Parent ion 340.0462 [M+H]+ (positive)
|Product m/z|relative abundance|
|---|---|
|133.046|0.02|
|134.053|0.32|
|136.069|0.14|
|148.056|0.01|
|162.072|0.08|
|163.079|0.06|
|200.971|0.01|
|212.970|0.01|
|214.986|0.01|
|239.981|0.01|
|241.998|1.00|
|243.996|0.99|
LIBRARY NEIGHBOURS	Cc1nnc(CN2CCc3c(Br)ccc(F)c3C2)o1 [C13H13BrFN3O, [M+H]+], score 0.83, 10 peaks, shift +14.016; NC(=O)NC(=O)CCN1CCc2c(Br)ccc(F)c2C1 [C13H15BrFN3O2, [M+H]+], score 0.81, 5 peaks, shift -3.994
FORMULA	C14H15BrFN3O
FRAGMENTS	241.998 C10H10BrFN+; 136.069 C9H9F+; 134.053 C9H7F+
SMILES	CCc1nnc(CN2CCc3c(Br)ccc(F)c3C2)o1
INSTRUMENT	Bruker timsTOF Pro 2
COLLISION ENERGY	40 eV
CCS	170.6
